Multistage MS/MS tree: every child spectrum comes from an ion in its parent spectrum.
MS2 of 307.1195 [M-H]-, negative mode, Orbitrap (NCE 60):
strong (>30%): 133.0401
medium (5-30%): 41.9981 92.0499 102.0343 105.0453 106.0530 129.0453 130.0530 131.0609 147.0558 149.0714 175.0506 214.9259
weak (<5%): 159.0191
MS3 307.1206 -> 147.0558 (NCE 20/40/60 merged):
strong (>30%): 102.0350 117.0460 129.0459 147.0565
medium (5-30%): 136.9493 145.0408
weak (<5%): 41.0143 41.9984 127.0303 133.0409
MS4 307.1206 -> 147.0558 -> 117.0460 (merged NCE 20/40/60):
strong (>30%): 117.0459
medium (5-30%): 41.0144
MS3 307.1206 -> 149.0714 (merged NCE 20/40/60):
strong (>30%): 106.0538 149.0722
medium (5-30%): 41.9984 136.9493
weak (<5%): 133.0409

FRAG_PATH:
C17H15N4O2- -(C9H8N2O)-> C8H7N2O- -(CH2O)-> C7H5N2-
C17H15N4O2- -(C9H6N2O)-> C8H9N2O-
Question: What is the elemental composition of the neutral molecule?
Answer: C17H16N4O2
Question: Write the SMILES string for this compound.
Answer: CC(=O)Nc1ccc(NC(=O)c2cccc3ncn(C)c23)cc1
